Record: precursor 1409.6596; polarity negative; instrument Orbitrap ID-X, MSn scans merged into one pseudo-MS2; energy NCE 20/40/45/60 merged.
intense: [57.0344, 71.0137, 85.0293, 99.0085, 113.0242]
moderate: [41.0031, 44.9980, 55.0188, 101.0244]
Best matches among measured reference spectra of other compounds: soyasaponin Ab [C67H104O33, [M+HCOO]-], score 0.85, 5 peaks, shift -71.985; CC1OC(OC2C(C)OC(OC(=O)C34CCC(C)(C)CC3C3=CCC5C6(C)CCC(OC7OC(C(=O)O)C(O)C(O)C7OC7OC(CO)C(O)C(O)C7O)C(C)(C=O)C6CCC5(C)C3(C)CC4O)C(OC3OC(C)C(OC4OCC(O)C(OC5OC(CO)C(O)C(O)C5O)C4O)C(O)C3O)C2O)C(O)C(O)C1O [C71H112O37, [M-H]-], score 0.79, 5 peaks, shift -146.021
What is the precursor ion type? [M-H]-
Uncharged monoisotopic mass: 1410.6667
Based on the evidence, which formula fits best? C66H106O32
List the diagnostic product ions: 113.0242 = hexuronic-acid or hexose ring fragment
Can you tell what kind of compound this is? Terpene glycosides
Best-matching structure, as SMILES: CC1OC(OC2C(C)OC(OC3C(OC(=O)C45CCC(C)(C)CC4C4=CCC6C7(C)CCC(OC8OC(C(=O)O)C(O)C(O)C8OC8OC(CO)C(O)C(OC9OC(C)C(O)C(O)C9O)C8O)C(C)(CO)C7CCC6(C)C4(C)CC5)OC(CO)C(O)C3O)C(O)C2O)C(O)C(O)C1O
